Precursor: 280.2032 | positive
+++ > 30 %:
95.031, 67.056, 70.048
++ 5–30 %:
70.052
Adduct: [M+H]+. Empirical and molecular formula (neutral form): C15H25N3O2. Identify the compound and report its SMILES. CC1(C)CN(CC(O)Cn2cccn2)C1C1CCCO1. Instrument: Bruker timsTOF Pro 2. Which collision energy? 60 eV. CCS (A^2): 161.2.
